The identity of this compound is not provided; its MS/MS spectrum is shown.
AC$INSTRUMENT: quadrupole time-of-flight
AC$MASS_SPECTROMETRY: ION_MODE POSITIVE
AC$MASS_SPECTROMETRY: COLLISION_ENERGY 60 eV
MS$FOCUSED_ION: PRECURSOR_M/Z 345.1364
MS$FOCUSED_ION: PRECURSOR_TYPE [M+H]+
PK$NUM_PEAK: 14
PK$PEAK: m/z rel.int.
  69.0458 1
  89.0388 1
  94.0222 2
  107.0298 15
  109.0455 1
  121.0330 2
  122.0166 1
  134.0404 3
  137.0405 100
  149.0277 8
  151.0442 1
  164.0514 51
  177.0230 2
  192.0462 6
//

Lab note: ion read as [M+H]+, so M = 345.1364 - 1.0073 = 344.1291 Da.
formula_candidates=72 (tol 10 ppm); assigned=C17H17FN4O3; error=+1.9 ppm; rdbe=11
Taking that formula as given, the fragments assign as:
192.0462 C10H7FNO2+, loss of C7H11N3O
164.0514 C9H7FNO+, loss of C8H11N3O2
134.0404 C8H5FN+, loss of C9H13N3O3
Formula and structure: C17H17FN4O3; c1cc(OC)c2cc(C(=O)NC3CC(O)C3n3cccn3)[nH]c2c1F
